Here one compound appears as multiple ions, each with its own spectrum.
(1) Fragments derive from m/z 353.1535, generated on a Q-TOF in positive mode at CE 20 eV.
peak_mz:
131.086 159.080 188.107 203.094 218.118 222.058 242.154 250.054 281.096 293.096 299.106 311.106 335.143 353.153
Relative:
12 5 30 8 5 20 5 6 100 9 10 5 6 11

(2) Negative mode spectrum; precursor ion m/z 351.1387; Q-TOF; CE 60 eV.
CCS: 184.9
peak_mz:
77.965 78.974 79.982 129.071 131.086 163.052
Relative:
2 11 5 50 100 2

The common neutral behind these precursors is 352.1462 from 353.1535 as [M+H]+; 352.1460 from 351.1387 as [M-H]-.
Q: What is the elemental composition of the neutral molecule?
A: C17H24N2O4S
Q: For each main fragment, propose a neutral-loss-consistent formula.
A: from the [M+H]+ precursor, 299.106 C13H19N2O4S+; 281.096 C13H17N2O3S+; 222.058 C11H12NO2S+; 188.107 C12H14NO+; 131.086 C10H11+
Q: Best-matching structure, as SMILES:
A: Cc1cccc(C2CN(S(=O)(=O)N(C)CC3CC3)CC2C(=O)O)c1
